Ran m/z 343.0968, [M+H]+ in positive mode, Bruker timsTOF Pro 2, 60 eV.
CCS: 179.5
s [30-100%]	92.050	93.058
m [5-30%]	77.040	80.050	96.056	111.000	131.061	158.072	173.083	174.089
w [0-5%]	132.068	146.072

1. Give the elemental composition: C17H15ClN4O2
2. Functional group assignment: amide, benzene ring, pyridine, pyrazole, aryl chloride
3. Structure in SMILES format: O=C(COc1cccc(Cl)c1)Nc1ccn(Cc2ccncc2)n1
